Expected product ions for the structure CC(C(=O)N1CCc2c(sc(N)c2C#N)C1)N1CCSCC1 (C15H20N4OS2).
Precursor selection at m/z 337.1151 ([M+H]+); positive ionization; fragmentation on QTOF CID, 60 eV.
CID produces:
low (0-5%): 87.0262 [C4H7S+] 119.0603 [C7H7N2+]
mid (5-30%): 132.0661
high (30-100%): 74.0065 [C2H4NS+] 102.0383 [C4H8NS+] 130.0695 [C6H12NS+]
